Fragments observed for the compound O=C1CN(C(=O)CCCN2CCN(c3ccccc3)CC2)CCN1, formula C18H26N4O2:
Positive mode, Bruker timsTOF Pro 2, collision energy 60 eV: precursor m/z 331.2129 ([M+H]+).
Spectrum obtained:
mass/charge | INTENSITY | Annotation
99.056 | 100 | C4H7N2O+
169.098 | 33 | C8H13N2O2+
112.076 | 28 | C6H10NO+
141.103 | 10 | C7H13N2O+
70.029 | 5 | C3H4NO+
98.060 | 3 | C5H8NO+
101.071 | 3 | C4H9N2O+
